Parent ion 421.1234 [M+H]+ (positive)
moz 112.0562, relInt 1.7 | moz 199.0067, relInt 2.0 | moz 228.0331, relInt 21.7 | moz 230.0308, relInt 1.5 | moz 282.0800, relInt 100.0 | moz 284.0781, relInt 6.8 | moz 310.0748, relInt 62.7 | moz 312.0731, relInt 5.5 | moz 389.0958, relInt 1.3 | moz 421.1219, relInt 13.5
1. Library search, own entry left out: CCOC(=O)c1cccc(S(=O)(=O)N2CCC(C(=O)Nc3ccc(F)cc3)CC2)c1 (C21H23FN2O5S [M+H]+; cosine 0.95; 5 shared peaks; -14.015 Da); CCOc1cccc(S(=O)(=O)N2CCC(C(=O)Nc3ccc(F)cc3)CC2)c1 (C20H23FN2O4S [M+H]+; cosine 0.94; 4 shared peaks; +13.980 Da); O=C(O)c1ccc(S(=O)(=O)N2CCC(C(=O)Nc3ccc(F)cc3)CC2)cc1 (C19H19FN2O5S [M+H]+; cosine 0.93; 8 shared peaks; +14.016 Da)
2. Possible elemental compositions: C20H21FN2O5S (+1.4 ppm), C13H24ClF3N6S2 (+4.0 ppm), C15H27F2O7PS (-5.2 ppm); 235 CHNOPSFCl formulas within 10 ppm
3. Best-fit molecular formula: C20H21FN2O5S
4. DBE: 11
5. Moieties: ester; amide; methoxy; sulfonamide; benzene ring; piperidine; aryl fluoride
6. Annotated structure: COC(=O)c1ccc(S(=O)(=O)N2CCC(C(=O)Nc3ccc(F)cc3)CC2)cc1
7. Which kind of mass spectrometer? Bruker timsTOF Pro 2
8. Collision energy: 20 eV
9. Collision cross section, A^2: 198.0
